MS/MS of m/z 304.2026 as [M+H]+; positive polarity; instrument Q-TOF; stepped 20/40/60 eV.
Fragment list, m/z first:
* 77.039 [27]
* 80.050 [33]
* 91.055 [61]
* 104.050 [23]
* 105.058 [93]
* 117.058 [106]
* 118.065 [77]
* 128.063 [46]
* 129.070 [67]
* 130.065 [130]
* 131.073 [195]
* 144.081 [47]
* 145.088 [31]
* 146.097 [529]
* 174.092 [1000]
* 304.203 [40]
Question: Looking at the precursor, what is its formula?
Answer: C17H26N3O2+
Question: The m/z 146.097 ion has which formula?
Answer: C10H12N+
Question: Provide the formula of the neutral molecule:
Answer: C17H25N3O2
Question: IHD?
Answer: 7
Question: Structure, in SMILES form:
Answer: CN(C)C1CN(C(=O)c2cc(C3CC3)[nH]c2C2CC2)CC1O
Question: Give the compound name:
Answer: (3S,4S)-1-(2,5-dicyclopropyl-1H-pyrrole-3-carbonyl)-4-(dimethylamino)pyrrolidin-3-ol
